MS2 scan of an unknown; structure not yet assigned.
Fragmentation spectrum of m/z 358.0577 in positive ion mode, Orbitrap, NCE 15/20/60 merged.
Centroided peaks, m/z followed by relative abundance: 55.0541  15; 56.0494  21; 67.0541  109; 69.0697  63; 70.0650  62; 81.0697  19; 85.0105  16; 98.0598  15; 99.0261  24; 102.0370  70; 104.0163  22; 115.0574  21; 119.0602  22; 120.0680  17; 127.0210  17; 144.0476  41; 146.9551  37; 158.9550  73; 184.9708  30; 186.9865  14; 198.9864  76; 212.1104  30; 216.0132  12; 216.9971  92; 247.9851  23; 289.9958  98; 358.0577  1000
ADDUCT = [M+H]+
FORMULA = C14H20BrN3OS
SMILES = C1C(Cn2cc(Br)cn2)CN1C(=O)CSC1CCCC1
